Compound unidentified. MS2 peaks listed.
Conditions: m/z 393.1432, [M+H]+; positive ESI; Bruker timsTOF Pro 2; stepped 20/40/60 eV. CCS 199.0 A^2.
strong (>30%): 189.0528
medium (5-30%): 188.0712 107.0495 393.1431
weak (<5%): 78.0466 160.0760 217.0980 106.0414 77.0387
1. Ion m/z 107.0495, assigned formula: C7H7O+
2. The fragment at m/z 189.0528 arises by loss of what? C11H12N2O2
3. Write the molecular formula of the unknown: C20H19F3N2O3
4. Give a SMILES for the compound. O=C(NCc1ccc(OCC(F)(F)F)cc1)c1cccc(N2CCCC2=O)c1
